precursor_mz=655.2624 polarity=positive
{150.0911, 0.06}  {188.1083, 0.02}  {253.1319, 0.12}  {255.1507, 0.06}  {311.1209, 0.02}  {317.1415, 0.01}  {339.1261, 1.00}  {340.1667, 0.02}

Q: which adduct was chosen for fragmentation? [2M+Na]+
Deduce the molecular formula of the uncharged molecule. C16H20N4OS
What's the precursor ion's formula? C32H40N8NaO2S2+
For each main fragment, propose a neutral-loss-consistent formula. 339.1261 C16H20N4NaOS+; 253.1319 C14H18N2NaO+
Structure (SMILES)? CCc1ccc2c(c1)CCN(C(=O)NC(C)c1csnn1)C2
Which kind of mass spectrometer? Bruker timsTOF Pro 2
Energy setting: stepped 20/40/60 eV
Collision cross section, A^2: 255.6
